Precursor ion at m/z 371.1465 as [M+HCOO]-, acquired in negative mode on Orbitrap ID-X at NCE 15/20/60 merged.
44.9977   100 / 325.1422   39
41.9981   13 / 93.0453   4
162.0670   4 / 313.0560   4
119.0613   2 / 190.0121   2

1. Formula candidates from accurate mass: C13H22ClF3N4 (-0.6 ppm), C8H19F5N6O2 (-2.0 ppm), C16H18N6O2 (-2.5 ppm), C13H27FN2O2S2 (-4.6 ppm); 25 CHNOPSFCl formulas within 5 ppm
2. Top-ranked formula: C16H18N6O2
3. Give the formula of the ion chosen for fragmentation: C17H19N6O4-
4. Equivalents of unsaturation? 11
5. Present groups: amide; pyridine; piperazine; pyrimidine
6. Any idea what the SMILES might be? Cc1ncncc1C(=O)N1CCN(c2ncccc2C(N)=O)CC1
